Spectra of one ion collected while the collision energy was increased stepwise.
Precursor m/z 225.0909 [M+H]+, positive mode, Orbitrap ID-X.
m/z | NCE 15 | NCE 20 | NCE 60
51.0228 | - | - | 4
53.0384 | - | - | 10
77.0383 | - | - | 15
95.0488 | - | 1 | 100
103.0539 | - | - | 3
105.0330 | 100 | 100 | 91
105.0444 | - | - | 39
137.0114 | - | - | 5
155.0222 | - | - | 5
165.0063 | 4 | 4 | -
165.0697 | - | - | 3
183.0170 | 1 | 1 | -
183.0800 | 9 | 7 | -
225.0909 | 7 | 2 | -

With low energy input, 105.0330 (C7H5O+) is the prominent product ion; with high energy input, 95.0488 (C6H7O+) is.
FRAGMENTS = 105.0330 C7H5O+, 95.0488 C6H7O+, 77.0383 C6H5+
FORMULA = C15H12O2
SMILES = O=C(C=Cc1ccccc1O)c1ccccc1
NAME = 2-Hydroxychalcone
